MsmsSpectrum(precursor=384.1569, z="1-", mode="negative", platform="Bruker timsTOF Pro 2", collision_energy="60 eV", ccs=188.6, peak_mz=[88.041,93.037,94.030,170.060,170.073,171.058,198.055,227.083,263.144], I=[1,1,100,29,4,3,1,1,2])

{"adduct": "[M-H]-", "candidate_formulas": "C20H23N3O5 (+1.1 ppm), C13H20F5N7O (-2.0 ppm), C12H25ClF5N5O (-6.8 ppm); 88 CHNOPSFCl formulas within 10 ppm", "formula": "C20H23N3O5", "groups": "carboxylic acid, amide, tertiary amine, benzene ring, pyridine, morpholine", "smiles": "CN(CC(=O)O)CC1CN(C(=O)c2ccc(Oc3cccnc3)cc2)CCO1"}
